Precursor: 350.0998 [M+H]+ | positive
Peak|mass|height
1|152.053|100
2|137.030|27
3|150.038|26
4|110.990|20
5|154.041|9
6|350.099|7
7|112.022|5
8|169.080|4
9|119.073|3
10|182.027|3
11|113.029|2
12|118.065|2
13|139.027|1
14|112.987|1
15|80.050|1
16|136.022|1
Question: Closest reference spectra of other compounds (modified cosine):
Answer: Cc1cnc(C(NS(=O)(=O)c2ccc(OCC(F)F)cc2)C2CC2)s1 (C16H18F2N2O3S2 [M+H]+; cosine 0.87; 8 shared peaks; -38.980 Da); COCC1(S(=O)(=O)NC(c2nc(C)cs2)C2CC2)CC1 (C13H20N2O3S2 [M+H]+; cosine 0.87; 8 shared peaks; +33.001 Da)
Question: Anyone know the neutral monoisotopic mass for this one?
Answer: 349.0919
Question: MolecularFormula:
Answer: C16H19N3O2S2
Question: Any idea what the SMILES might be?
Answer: Cc1csc(C(NC(=O)C(C)NC(=O)c2cccs2)C2CC2)n1
Question: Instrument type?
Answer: Bruker timsTOF Pro 2
Question: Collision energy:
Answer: stepped 20/40/60 eV
Question: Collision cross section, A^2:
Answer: 177.8
